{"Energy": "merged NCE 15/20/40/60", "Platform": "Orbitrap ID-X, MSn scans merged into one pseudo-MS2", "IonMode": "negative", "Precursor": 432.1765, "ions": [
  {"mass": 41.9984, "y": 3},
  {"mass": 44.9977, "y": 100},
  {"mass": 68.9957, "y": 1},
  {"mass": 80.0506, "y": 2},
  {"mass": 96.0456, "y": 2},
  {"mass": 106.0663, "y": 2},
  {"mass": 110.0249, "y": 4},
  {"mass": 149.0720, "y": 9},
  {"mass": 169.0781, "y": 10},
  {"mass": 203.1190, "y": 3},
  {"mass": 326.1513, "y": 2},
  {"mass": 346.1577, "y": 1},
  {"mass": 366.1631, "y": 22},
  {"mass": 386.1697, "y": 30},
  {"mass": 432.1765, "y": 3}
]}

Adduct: [M+HCOO]-
Candidate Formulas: C14H26N7O4P (-0.2 ppm), C11H24F3N9OS (+1.6 ppm), C18H24F3N3O3 (+3.4 ppm); 40 CHNOPSFCl formulas within 5 ppm
Formula: C18H24F3N3O3
Fragments: 386.1697 C18H23F3N3O3-, 366.1631 C18H22F2N3O3-, 169.0781 C8H10FN2O-
Diagnostic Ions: 41.9984 = cyanate
Groups: amide; tertiary amine; piperidine; furan; trifluoromethyl
Smiles: O=C(NC1CCN(C(=O)c2ccoc2)CC1)C1CCCN(CC(F)(F)F)C1
